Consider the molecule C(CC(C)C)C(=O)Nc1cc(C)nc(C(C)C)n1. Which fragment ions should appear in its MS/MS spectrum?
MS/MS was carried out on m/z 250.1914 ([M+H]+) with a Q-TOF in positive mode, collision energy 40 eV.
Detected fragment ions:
-----
83.062;42
109.064;20
136.088;164
137.095;273
152.119;1000
-----
